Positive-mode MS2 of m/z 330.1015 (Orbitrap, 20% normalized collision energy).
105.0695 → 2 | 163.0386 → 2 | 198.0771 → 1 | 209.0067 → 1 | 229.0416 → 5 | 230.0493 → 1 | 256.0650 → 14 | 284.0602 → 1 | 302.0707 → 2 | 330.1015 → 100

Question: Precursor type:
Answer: [M+H]+
Question: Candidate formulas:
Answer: C15H15N5O2S (-1.3 ppm), C10H16ClN9S (+1.3 ppm), C10H19NO11 (-4.8 ppm); 29 CHNOPSFCl formulas within 5 ppm
Question: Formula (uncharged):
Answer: C15H15N5O2S
Question: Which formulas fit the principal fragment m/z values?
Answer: 256.0650 C12H10N5S+
Question: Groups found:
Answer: ester, thioether, pyridine
Question: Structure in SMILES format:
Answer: CCOC(=O)C(C)Sc1ccc2nnc(-c3cccnc3)n2n1
